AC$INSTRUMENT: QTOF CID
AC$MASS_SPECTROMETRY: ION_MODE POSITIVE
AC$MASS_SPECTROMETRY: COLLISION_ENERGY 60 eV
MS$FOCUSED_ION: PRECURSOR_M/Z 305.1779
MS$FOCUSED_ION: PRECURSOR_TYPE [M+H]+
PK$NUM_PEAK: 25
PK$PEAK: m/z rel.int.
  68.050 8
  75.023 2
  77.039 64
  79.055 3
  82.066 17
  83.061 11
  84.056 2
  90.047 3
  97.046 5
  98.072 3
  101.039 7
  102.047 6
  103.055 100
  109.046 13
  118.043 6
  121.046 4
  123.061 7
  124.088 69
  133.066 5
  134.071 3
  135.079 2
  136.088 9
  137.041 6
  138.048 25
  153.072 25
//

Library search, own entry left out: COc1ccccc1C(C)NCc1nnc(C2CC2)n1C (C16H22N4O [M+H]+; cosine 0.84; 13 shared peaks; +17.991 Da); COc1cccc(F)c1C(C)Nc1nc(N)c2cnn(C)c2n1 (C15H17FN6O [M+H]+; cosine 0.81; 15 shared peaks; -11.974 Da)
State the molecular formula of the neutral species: C16H21FN4O
Ion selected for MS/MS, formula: C16H22FN4O+
Peak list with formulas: 153.072 C9H10FO+; 137.041 C8H6FO+; 133.066 C9H9O+; 123.061 C8H8F+; 109.046 C7H6F+; 101.039 C8H5+; 97.046 C6H6F+; 77.039 C6H5+
Which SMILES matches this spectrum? COc1cccc(F)c1C(C)NCc1nnc(C2CC2)n1C
Identify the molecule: [(5-cyclopropyl-4-methyl-4H-1,2,4-triazol-3-yl)methyl][1-(2-fluoro-6-methoxyphenyl)ethyl]amine
